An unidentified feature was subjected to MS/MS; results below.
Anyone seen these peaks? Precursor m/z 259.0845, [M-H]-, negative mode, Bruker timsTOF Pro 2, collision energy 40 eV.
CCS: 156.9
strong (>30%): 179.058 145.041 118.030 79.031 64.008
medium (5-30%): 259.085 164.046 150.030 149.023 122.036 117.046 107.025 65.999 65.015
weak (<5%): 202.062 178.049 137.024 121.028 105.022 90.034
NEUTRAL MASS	260.0909
PRECURSOR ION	C12H11N4O3-
FRAGMENTS	202.062 C10H8N3O2-, 179.058 C7H7N4O2-, 164.046 C7H6N3O2-, 150.030 C6H4N3O2-, 122.036 C5H4N3O-, 107.025 C5H3N2O-
FORMULA	C12H12N4O3
SMILES	Cn1c(NCc2ccoc2)c(C#N)c(=O)n(C)c1=O
NAME	6-{[(furan-3-yl)methyl]amino}-1,3-dimethyl-2,4-dioxo-1,2,3,4-tetrahydropyrimidine-5-carbonitrile
